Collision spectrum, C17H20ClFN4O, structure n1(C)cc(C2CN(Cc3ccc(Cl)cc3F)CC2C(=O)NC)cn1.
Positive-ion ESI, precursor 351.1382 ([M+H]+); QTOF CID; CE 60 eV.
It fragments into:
```
(143.0064;100) = C7H5ClF+;
(116.9908;4);
(108.0374;6) = C7H5F+;
(107.0298;9) = C7H4F+;
(95.0609;3)
```
CCS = 182.6
